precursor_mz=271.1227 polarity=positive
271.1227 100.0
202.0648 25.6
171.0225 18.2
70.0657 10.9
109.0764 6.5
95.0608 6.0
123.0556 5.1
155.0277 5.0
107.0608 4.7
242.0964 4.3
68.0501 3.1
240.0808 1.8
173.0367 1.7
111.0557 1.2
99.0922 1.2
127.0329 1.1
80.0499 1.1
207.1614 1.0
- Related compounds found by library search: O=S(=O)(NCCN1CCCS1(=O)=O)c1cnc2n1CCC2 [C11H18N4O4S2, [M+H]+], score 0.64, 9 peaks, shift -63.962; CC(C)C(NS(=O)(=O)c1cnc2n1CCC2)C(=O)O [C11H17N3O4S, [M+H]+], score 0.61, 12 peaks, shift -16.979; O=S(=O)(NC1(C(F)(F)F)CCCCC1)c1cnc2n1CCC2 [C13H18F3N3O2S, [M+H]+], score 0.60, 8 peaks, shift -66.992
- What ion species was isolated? [M+H]+
- Candidate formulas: C9H12F2N8 (+0.5 ppm), C19H14N2 (-1.0 ppm), C11H18N4O2S (+1.4 ppm), C9H23N2O3PS (-4.7 ppm), C16H15FN2O (-5.2 ppm); 22 CHNOPSFCl formulas within 10 ppm
- What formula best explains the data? C11H18N4O2S
- Proposed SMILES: CN(C1CCNC1)S(=O)(=O)c1cnc2n1CCC2
- Instrument: Bruker timsTOF Pro 2
- Which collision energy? stepped 20/40/60 eV
- CCS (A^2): 160.5
